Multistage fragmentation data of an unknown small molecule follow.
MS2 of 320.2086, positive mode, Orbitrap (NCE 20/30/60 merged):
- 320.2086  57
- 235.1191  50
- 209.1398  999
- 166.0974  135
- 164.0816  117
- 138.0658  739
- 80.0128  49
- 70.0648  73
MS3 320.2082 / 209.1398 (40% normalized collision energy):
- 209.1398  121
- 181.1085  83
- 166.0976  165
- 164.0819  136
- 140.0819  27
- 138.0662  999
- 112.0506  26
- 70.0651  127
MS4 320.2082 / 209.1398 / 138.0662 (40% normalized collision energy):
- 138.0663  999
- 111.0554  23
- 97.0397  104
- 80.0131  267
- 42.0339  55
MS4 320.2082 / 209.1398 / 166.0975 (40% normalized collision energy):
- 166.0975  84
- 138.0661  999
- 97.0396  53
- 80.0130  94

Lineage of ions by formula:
C16H26N5O2+, minus C6H9NO gives C10H17N4O+, minus C4H9N gives C6H8N3O+
C16H26N5O2+, minus C6H9NO gives C10H17N4O+, minus C2H5N gives C8H12N3O+
Q: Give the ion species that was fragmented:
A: [M+H]+
Q: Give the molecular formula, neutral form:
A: C16H25N5O2
Q: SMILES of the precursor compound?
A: CCOc1ccc(N2CCN(C(=O)NC3CCCC3)CC2)nn1
